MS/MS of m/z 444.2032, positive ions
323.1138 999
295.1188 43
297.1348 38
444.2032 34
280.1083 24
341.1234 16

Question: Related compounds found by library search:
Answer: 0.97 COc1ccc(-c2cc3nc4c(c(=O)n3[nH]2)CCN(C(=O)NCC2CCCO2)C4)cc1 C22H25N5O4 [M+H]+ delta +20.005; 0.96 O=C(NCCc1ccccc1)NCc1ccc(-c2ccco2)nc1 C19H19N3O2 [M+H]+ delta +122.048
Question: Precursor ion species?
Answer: [M+H]+
Question: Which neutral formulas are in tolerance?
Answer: C25H25N5O3 (+0.4 ppm), C23H27F2N5S (+0.9 ppm), C16H34ClN5O5S (-2.2 ppm), C16H33N3O9S (+4.9 ppm); 70 CHNOPSFCl formulas within 5 ppm
Question: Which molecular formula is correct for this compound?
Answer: C25H25N5O3
Question: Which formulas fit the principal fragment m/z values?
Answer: 323.1138 C17H15N4O3+, 297.1348 C16H17N4O2+, 295.1188 C16H15N4O2+
Question: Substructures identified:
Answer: methoxy, urea, benzene ring, pyrazole, pyrimidine
Question: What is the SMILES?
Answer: c1(=O)c2c(nc3cc(-c4ccc(OC)cc4)[nH]n13)CN(C(=O)Nc1ccc(C)cc1C)CC2
Question: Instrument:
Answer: Orbitrap ID-X
Question: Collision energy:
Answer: 30% (normalized)
